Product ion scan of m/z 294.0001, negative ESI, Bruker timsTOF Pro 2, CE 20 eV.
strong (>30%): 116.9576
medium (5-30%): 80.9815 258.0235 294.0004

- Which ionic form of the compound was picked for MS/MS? [M-H]-
- Exact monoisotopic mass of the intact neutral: 295.0070
- Formula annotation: C13H10ClNO3S
- Structure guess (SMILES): COC(=O)c1cccc(NC(=O)c2ccc(Cl)s2)c1
